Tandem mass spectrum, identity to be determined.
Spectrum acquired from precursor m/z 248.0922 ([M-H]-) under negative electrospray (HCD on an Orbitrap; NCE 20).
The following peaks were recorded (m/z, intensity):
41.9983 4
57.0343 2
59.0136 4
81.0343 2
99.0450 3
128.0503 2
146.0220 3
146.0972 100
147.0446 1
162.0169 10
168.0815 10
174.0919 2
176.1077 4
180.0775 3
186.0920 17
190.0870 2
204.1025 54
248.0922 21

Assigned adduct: [M-H]-. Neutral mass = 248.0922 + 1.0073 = 249.0995 Da.
At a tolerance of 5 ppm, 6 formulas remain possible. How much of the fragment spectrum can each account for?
C7H16N5O3P +1.6 ppm, 55%
C13H15NO4 -2.5 ppm, 93%
C14H16FNS +2.9 ppm, 50%
Alternative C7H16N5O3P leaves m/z 168.0815 unexplained; C13H15NO4 annotates it as C12H10N-.
Fragment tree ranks C13H15NO4 first (-2.5 ppm, RDBE 7).
Going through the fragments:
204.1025 C12H14NO2-, loss of carbon dioxide (CO2)
186.0920 C12H12NO-, loss of CH2O3
176.1077 C11H14NO-, loss of C2O3
168.0815 C12H10N-, loss of CH4O4
146.0972 C10H12N-, loss of C3H2O4
99.0450 C5H7O2-, loss of C8H7NO2
59.0136 C2H3O2-, loss of C11H11NO2; acetate or sugar cross-ring ion
41.9983 CNO-, loss of C12H14O3; cyanate
Compound: CC1OCC(=O)N(Cc2ccccc2)C1C(=O)O; Formula: C13H15NO4
